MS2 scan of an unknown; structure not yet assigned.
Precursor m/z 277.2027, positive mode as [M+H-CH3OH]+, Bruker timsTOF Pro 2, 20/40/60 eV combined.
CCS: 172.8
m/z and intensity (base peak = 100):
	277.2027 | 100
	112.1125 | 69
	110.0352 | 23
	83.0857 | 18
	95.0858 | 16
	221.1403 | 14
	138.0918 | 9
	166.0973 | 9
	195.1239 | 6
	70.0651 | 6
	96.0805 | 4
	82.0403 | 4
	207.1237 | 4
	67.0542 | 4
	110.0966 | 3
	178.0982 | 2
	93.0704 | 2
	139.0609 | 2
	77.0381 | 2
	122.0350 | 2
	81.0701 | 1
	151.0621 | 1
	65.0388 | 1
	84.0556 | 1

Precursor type [M+H-CH3OH]+; M(neutral) = 277.2027 + 31.0189 = 308.2216 Da.
Formula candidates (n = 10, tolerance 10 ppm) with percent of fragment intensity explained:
C16H28N4O2 +1.3 ppm, 100%
C13H29FN4O3 -2.4 ppm, 60%
C14H33N2O3P -4.0 ppm, 68%
C9H25FN10O +6.3 ppm, 79%
C13H32N4O2S -9.6 ppm, 60%
The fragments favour C16H28N4O2 (+1.3 ppm; RDBE 5).
Peak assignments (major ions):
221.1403 C11H17N4O+, loss of butene (C4H8)
195.1239 C9H15N4O+, loss of C6H10
166.0973 C8H12N3O+, loss of C7H13N
138.0918 C8H12NO+, loss of C7H13N3
112.1125 C7H14N+, loss of C8H11N3O
110.0352 C4H4N3O+, loss of C11H21N
95.0858 C7H11+, loss of C8H14N4O
83.0857 C6H11+, loss of C9H14N4O
70.0651 C4H8N+, loss of C11H17N3O
Likely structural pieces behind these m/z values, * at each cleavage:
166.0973 *C(=O)Nc1cnn(C(C)(C)C)c1
138.0918 *C(=O)N1CCCC(*)(C)CC1
112.1125 *N1CCCC(*)(C)CC1
110.0352 *C(=O)Nc1cnn(*)c1
With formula C16H28N4O2, the structure that explains the spectrum is COC1(C)CCCN(C(=O)Nc2cnn(C(C)(C)C)c2)CC1.
